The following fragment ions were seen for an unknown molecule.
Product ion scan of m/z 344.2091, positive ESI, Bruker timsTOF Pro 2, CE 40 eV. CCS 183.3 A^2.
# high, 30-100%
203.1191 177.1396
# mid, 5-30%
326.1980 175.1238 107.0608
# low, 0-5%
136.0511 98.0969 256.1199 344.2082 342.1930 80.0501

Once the [M+H]+ adduct is accounted for, M = 344.2091 - 1.0073 = 343.2018 Da.
Accurate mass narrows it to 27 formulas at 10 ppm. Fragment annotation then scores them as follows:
C10H27ClFN9O +2.1 ppm, 93%
C9H27FN9O2P +2.6 ppm, 93%
C18H25N5O2 +2.9 ppm, 100%
Best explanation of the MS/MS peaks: C18H25N5O2 (+2.9 ppm, RDBE 9).
Product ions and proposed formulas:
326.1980 C18H24N5O+, loss of water (H2O)
203.1191 C12H15N2O+, loss of C6H11N3O
177.1396 C11H17N2+, loss of C7H9N3O2
175.1238 C11H15N2+, loss of C7H11N3O2
107.0608 C6H7N2+, loss of C12H19N3O2
Interpreted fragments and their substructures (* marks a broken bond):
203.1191 *C(=O)c1ccc(N2CCC(C)CC2)nc1
177.1396 *c1ccc(N2CCC(C)CC2)nc1
175.1238 *c1ccc(N2CCC(C)CC2)nc1
The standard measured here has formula C18H25N5O2 and structure COCCn1ccc(NC(=O)c2ccc(N3CCC(C)CC3)nc2)n1.
